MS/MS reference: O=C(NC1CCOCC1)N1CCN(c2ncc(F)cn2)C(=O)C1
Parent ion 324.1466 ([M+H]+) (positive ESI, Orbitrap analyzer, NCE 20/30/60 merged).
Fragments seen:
≤ 5 %:
56.0492, 138.0460, 126.0458, 113.0506
5–30 %:
197.0835, 195.0677, 324.1468, 171.1129, 223.0630
> 30 %:
140.0616, 169.0885
